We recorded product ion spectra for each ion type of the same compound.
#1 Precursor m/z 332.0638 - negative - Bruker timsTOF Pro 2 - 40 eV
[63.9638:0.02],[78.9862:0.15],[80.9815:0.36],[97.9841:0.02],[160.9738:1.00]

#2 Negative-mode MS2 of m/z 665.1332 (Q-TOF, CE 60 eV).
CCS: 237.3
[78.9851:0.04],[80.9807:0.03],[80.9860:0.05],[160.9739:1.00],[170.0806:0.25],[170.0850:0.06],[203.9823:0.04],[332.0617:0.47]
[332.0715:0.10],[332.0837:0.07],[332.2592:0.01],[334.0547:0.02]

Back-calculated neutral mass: 333.0711 from 332.0638 as [M-H]-, 333.0702 from 665.1332 as [2M-H]-.
1. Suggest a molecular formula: C13H19NO5S2
2. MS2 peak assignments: from the [2M-H]- precursor, 170.0806 C8H12NO3-, 160.9739 C5H5O2S2-, 78.9851 CH3O2S-
3. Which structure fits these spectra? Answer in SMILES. CC(C)CC(CNC(=O)c1ccc(S(C)(=O)=O)s1)C(=O)O
4. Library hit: 2-{[(5-methanesulfonylthiophen-2-yl)formamido]methyl}-4-methylpentanoic acid
